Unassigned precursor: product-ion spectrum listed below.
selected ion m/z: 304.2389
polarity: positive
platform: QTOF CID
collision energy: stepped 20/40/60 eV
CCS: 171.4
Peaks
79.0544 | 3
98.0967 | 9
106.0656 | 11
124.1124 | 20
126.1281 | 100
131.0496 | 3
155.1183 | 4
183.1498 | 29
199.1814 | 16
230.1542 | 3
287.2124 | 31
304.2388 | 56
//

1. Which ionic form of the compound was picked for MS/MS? [M+H]+
2. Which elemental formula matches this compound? C18H29N3O
3. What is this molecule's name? 3-amino-N-(1-ethyl-3-methylpiperidin-4-yl)-N-methyl-3-phenylpropanamide
4. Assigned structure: C1(C)CN(CC)CCC1N(C)C(=O)CC(N)c1ccccc1
